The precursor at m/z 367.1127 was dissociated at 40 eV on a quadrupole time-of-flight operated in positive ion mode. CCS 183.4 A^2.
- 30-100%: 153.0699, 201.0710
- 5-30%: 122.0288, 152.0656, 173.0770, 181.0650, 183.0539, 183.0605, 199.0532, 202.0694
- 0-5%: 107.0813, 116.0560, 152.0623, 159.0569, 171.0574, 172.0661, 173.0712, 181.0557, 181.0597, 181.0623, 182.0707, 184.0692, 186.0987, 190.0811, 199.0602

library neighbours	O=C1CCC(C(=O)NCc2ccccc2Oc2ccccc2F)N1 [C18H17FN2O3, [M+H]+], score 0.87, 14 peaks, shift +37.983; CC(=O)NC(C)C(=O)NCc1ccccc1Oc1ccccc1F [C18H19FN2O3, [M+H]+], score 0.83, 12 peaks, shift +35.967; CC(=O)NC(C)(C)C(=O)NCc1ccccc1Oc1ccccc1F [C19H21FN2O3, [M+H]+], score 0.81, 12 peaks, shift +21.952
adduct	[M+H]+
formula	C17H19FN2O4S
fragments	201.0710 C13H10FO+, 173.0770 C12H10F+, 153.0699 C12H9+
smiles	CN(CC(=O)NCc1ccc(Oc2ccc(F)cc2)cc1)S(C)(=O)=O
name	N-{[4-(4-fluorophenoxy)phenyl]methyl}-2-(N-methylmethanesulfonamido)acetamide
